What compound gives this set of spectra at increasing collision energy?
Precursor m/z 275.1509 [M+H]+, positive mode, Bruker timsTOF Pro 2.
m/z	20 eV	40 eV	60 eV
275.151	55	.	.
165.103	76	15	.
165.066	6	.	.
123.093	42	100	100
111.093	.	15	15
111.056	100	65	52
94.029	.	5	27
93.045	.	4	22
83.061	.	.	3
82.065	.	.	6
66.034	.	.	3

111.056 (C5H7N2O+) is most intense at low collision energy but is overtaken by 123.093 (C7H11N2+) at high collision energy.
Q: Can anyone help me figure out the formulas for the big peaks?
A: 165.103 C9H13N2O+, 123.093 C7H11N2+, 111.093 C6H11N2+, 111.056 C5H7N2O+, 94.029 C5H4NO+, 93.045 C5H5N2+
Q: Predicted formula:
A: C14H18N4O2
Q: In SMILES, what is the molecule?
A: Cc1nn(C)c(C)c1CCC(=O)Nc1ncccc1O
Q: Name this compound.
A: N-(3-hydroxypyridin-2-yl)-3-(1,3,5-trimethyl-1H-pyrazol-4-yl)propanamide
